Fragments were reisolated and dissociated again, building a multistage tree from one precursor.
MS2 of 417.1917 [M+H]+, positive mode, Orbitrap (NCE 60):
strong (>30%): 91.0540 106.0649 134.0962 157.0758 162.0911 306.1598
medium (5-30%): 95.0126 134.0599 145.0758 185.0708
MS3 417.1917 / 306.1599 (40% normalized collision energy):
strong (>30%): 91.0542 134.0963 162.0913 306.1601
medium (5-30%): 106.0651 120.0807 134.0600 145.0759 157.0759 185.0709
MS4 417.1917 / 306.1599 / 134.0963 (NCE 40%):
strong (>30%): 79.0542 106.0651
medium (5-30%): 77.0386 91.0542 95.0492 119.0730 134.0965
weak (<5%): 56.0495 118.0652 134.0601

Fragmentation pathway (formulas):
C24H25N4O3+, minus C5H5NO2 gives C19H20N3O+, minus C10H8N2O gives C9H12N+
What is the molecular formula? C24H24N4O3. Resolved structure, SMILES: CCN(C(=O)Cn1c(C(C)NC(=O)c2ccco2)nc2ccccc21)c1ccccc1.
